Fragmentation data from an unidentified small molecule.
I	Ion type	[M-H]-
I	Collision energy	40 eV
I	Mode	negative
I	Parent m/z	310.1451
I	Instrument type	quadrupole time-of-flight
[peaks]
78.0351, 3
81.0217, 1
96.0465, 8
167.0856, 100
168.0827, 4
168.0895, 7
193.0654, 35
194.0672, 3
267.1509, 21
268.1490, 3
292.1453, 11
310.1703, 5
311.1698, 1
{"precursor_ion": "C19H20NO3-", "formula": "C19H21NO3", "smiles": "O=C(Cc1ccc(-c2ccccc2)cc1)N1CC(O)CC1CO"}
